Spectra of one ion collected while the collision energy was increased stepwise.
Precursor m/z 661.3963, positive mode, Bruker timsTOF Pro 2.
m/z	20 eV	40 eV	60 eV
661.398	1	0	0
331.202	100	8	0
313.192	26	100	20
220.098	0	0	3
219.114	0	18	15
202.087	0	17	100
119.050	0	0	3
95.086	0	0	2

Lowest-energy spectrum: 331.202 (C19H27N2O3+) on top. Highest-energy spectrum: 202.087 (C12H12NO2+) on top.
adduct	[2M+H]+
fragments	331.202 C19H27N2O3+; 313.192 C19H25N2O2+; 219.114 C12H15N2O2+; 202.087 C12H12NO2+
formula	C19H26N2O3
smiles	O=C(NCC1(O)CCCCC1)c1cccc(CN2CCCC2=O)c1
